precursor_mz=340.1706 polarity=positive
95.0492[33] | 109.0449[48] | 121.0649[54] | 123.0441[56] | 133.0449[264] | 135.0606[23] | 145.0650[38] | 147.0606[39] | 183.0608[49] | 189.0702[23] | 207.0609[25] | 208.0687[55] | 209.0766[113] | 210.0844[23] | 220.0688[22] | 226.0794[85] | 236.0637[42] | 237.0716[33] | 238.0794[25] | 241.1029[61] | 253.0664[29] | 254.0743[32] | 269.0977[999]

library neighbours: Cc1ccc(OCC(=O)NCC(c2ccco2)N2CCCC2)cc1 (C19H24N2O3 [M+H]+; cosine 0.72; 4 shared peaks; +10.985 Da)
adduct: [M+H]+
neutral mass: 339.1635
formula: C21H22FNO2
fragments: 269.0977 C17H14FO2+, 241.1029 C16H14FO+, 226.0794 C15H11FO+, 209.0766 C15H10F+, 133.0449 C9H6F+
smiles: COc1ccc2c(c1)C(c1ccc(F)cc1)=C(CN1CCCC1)CO2
instrument: Orbitrap ID-X
collision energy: stepped or merged NCE 15/20/60
